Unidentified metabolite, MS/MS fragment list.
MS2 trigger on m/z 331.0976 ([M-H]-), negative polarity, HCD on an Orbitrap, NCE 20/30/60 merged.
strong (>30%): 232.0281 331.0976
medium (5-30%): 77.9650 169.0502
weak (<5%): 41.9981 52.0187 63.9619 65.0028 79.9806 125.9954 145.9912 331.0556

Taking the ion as [M-H]-, the neutral mass is 331.0976 + 1.0073 = 332.1049 Da.
My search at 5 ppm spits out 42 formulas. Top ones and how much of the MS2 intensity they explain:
C11H14F2N6O4 +1.3 ppm, 80%
C13H20N2O6S +2.0 ppm, 100%
C16H17ClN4O2 +2.6 ppm, 80%
C11H22F2N2O3S2 +2.7 ppm, 99%
C8H21ClN6O4S +4.6 ppm, 92%
Final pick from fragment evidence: C13H20N2O6S, at +2.0 ppm, RDBE 5.
How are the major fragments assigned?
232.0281 C8H10NO5S-, loss of C5H9NO
77.9650 NO2S-, loss of C13H19NO4
52.0187 C3H2N-, loss of C10H17NO6S
Spectrum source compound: O(C(=O)c1ccc(S(=O)(=O)NC(=O)NCCCC)o1)C(C)C, C13H20N2O6S.
